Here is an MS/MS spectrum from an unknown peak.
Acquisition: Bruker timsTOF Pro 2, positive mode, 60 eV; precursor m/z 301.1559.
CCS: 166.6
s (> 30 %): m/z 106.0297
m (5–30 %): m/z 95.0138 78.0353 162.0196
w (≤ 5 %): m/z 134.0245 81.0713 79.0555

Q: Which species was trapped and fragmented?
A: [M+H]+
Q: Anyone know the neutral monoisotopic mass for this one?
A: 300.1474
Q: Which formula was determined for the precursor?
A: C17H21N2O3+
Q: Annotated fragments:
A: 162.0196 C8H4NO3+; 134.0245 C7H4NO2+; 106.0297 C6H4NO+; 81.0713 C6H9+; 78.0353 C5H4N+
Q: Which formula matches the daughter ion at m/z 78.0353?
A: C5H4N+
Q: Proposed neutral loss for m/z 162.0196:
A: C9H17N
Q: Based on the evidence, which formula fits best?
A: C17H20N2O3
Q: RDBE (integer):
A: 9
Q: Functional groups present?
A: amide, piperidine, furan
Q: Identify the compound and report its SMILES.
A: CC1CCN(C(=O)c2ncoc2-c2ccco2)CC12CCC2
